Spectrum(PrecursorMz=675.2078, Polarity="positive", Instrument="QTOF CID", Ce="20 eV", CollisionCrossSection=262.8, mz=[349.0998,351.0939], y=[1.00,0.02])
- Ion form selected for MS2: [2M+Na]+
- Which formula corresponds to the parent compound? C18H18N2O2S
- Identify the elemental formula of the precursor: C36H36N4NaO4S2+
- Rings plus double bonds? 11
